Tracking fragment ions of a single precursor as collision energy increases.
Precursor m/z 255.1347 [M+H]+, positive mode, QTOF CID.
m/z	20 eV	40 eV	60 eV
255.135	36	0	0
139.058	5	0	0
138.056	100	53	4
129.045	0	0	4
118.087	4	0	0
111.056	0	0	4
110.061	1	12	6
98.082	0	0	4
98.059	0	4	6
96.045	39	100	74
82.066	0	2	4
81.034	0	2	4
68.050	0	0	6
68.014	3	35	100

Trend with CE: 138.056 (C7H8NO2+) dominant early, 68.014 (C3H2NO+) dominant late.
Q: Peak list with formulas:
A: 138.056 C7H8NO2+, 110.061 C6H8NO+, 96.045 C5H6NO+, 68.014 C3H2NO+
Q: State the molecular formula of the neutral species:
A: C12H18N2O4
Q: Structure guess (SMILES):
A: CCCN(CC(=O)O)C(=O)c1c(CC)noc1C
